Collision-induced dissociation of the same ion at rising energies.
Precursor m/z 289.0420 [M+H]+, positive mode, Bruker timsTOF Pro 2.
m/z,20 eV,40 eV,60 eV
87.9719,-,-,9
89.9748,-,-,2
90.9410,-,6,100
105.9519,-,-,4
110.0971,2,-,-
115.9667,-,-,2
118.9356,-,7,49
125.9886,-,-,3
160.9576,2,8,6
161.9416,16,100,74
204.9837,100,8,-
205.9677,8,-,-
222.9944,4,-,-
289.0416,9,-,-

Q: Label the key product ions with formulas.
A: 204.9837 C6H6ClN2O2S+, 161.9416 C4HClNO2S+, 118.9356 C3ClOS+
Q: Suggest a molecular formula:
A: C11H13ClN2O3S
Q: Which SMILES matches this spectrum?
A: Clc1c(O)nsc1C(=O)N1CCOCC12CCC2
Q: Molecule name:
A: 4-chloro-5-{8-oxa-5-azaspiro[3.5]nonane-5-carbonyl}-1,2-thiazol-3-ol
